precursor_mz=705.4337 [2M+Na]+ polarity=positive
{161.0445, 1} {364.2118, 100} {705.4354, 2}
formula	C19H27N5O
fragments	364.2118 C19H27N5NaO+
groups	urea; benzene ring
smiles	Cn1cnc(CNC(=O)NC(CC2CCCCC2)c2ccccc2)n1
name	1-(2-cyclohexyl-1-phenylethyl)-3-[(1-methyl-1H-1,2,4-triazol-3-yl)methyl]urea
instrument	Bruker timsTOF Pro 2
collision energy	stepped 20/40/60 eV
ccs	277.4
